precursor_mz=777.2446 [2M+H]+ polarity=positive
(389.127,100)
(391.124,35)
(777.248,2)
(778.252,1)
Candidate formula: C20H21ClN2O4. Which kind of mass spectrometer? Bruker timsTOF Pro 2. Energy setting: 20 eV. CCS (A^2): 268.9.
